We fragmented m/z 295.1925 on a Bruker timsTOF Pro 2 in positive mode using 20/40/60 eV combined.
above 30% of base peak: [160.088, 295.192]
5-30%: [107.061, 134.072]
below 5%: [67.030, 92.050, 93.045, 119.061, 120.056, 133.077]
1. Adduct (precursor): [M+H]+
2. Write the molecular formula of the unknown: C18H22N4
3. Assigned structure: CCc1cccc(C)c1NCc1cn2c(C)cc(C)nc2n1
